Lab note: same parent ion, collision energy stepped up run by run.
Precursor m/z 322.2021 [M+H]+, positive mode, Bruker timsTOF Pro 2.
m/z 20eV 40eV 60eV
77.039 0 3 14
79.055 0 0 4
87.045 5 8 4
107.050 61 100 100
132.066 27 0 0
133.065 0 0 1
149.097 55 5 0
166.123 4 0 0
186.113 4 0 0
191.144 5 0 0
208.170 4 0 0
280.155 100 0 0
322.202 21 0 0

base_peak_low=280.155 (C15H22NO4+); base_peak_high=107.050 (C7H7O+)
{"fragments": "280.155 C15H22NO4+, 149.097 C10H13O+, 132.066 C5H10NO3+, 107.050 C7H7O+, 77.039 C6H5+", "formula": "C18H27NO4", "smiles": "CC(CCc1ccc(OC(C)C)cc1)NC(=O)C1COCCO1"}
